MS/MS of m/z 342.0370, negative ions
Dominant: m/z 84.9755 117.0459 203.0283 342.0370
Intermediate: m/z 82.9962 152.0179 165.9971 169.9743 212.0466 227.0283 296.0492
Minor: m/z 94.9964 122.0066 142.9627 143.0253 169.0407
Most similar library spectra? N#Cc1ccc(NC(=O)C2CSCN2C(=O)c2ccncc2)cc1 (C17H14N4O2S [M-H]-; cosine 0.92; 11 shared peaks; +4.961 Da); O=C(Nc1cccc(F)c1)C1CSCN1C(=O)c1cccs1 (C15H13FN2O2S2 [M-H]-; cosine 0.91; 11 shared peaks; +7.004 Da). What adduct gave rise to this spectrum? [M-H]-. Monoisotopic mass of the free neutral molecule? 343.0449. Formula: C16H13N3O2S2. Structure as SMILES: N#Cc1ccc(NC(=O)C2CSCN2C(=O)c2cccs2)cc1. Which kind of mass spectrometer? Bruker timsTOF Pro 2. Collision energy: 20/40/60 eV combined. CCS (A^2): 180.5.
